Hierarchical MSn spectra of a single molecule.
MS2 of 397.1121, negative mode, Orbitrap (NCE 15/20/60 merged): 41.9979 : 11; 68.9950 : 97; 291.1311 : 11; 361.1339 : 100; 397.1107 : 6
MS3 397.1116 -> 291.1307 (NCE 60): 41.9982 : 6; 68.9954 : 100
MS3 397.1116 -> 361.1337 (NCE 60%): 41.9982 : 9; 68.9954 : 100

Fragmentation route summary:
C14H20ClF6N2O2- -(C3H3ClO2)-> C11H17F6N2-
C14H20ClF6N2O2- -(ClH)-> C14H19F6N2O2-
Question: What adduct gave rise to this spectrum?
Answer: [M+Cl]-
Question: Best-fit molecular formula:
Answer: C14H20F6N2O2
Question: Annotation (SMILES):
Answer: C(=O)(NCC1(C)CC(NC(=O)C(F)(F)F)CC(C)(C)C1)C(F)(F)F
Question: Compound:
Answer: 2,2,2-trifluoro-N-({1,3,3-trimethyl-5-[(trifluoroacetyl)amino]cyclohexyl}methyl)acetamide
